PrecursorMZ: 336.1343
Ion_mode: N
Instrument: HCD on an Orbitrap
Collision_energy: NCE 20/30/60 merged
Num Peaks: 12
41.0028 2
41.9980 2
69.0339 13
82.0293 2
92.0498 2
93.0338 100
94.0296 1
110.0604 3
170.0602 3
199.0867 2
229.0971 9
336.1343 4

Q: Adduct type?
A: [M-H]-
Q: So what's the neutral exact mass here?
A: 337.1426
Q: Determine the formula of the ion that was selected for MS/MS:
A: C19H18N3O3-
Q: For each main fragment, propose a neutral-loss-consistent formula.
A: 229.0971 C13H13N2O2-; 110.0604 C6H8NO-; 93.0338 C6H5O-
Q: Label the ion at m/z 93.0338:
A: C6H5O-
Q: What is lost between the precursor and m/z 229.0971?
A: C6H5NO
Q: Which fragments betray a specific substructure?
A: 41.9980 = cyanate
Q: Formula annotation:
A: C19H19N3O3
Q: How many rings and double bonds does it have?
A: 12
Q: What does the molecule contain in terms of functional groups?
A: amide; benzene ring; pyridine
Q: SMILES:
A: Cc1noc(C)c1CC(=O)NCc1cccnc1Oc1ccccc1
Q: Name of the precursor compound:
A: 2-(3,5-DIMETHYL-1,2-OXAZOL-4-YL)-N-[(2-PHENOXYPYRIDIN-3-YL)METHYL]ACETAMIDE
